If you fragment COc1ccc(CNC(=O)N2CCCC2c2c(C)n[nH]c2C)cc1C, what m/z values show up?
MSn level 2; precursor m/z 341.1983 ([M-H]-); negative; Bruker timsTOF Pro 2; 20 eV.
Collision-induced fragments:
+++ 30-100% | 164.119 [C9H14N3-]
++ 5-30% | 341.199 [C19H25N4O2-]	245.130 [C14H17N2O2-]	147.093 [C9H11N2-]
